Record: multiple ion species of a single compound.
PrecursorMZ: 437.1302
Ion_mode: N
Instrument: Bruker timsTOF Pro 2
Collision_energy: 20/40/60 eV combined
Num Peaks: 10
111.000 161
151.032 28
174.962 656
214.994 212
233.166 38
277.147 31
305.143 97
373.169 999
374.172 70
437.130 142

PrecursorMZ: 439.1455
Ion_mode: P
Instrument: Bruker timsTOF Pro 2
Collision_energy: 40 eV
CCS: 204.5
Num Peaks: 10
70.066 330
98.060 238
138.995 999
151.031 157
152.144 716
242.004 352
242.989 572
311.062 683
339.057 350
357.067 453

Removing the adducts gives 438.1375 from 437.1302 as [M-H]-, 438.1382 from 439.1455 as [M+H]+.
Formula	C21H27ClN2O4S
Fragments	from the [M-H]- precursor, 233.166 C14H21N2O-; 214.994 C9H8ClO2S-; 174.962 C6H4ClO2S-; 111.000 C6H4Cl-
Smiles	O=C1C(NC(=O)C2(S(=O)(=O)c3ccc(Cl)cc3)CC2)CCCN1C1CCCCC1
